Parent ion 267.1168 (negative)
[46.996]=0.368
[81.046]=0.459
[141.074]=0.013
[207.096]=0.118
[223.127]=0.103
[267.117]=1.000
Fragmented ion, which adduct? [M-H]-. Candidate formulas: C12H22ClFO3 (-0.3 ppm), C13H20N2O2S (-1.8 ppm), C10H18F2N2O4 (+2.3 ppm), C13H17F5 (-3.6 ppm), C14H21O3P (+4.6 ppm); 10 CHNOPSFCl formulas within 5 ppm. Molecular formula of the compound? C13H20N2O2S. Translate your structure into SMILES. CSCC1CCC(C(=O)O)(n2cc(C)cn2)CC1. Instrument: Orbitrap ID-X, MSn scans merged into one pseudo-MS2. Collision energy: merged NCE 20/30/40/60.
